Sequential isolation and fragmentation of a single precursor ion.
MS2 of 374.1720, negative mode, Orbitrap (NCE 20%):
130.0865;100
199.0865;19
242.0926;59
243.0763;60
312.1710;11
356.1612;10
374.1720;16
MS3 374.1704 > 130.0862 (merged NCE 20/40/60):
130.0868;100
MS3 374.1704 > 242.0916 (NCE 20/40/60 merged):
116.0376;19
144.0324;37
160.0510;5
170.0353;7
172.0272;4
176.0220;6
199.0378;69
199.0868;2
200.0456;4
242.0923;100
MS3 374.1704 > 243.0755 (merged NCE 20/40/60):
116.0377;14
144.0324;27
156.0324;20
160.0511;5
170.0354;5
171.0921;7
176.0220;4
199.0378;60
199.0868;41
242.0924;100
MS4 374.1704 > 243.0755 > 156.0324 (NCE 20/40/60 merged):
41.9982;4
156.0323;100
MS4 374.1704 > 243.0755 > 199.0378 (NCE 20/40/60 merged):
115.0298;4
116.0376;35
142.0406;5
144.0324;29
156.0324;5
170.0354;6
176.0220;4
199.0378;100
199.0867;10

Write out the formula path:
C19H24N3O5- -(C6H12O3)-> C13H12N3O2-
{"adduct": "[M-H]-", "formula": "C19H25N3O5", "smiles": "CC(C)CC(NC(=O)C(C(C)C)n1c(=O)[nH]c2ccccc2c1=O)C(=O)O", "name": "EiM07-17670"}
